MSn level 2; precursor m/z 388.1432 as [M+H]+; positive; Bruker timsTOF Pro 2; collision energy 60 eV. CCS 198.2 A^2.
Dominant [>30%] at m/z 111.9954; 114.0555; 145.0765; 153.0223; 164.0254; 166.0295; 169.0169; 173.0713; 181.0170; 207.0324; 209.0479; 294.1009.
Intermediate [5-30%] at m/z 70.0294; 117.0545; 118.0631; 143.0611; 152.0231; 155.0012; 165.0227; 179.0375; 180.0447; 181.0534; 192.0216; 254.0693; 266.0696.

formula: C20H22ClN3O3
smiles: O=C(c1cnc(N2CCC(Oc3ccccc3)C2)c(Cl)c1)N1CCOCC1
